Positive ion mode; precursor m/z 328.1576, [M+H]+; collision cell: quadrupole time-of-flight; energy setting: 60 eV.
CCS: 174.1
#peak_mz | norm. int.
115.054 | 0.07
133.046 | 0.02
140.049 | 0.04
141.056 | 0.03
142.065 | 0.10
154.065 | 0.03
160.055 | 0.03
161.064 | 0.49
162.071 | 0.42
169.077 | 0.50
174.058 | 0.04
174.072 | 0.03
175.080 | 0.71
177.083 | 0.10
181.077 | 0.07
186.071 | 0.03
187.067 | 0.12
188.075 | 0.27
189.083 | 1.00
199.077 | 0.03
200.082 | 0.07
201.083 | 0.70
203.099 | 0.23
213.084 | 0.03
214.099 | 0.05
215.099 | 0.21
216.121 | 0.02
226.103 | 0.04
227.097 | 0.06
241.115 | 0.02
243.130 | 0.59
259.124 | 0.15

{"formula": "C17H18FN5O", "smiles": "c1cn(CC2(O)CCN(c3cc(C)nc4c(F)cccc34)C2)nn1", "name": "1-(8-fluoro-2-methylquinolin-4-yl)-3-[(1H-1,2,3-triazol-1-yl)methyl]pyrrolidin-3-ol"}
